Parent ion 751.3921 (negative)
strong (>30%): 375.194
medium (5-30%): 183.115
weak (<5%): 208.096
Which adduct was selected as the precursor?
[2M-H]-
Elemental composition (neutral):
C20H28N2O5
What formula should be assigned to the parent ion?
C40H55N4O10-
Annotate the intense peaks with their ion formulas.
375.194 C20H27N2O5-, 183.115 C9H15N2O2-
2D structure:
COc1cccc(C(C)(CC(=O)O)NC(=O)CN2CCCCCCC2=O)c1
Instrument:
Bruker timsTOF Pro 2
Collision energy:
20/40/60 eV combined
Collision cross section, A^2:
268.1
